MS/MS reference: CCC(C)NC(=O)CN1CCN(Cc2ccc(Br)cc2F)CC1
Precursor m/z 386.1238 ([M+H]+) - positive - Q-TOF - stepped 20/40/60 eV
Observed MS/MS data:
Peak m/z = 70.0654, 97.0765, 98.0839, 99.0916, 108.0372, 186.9557, 241.9980, 285.0401, 386.1243
int = 16, 11, 12, 12, 11, 94, 12, 53, 100
CCS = 184.2
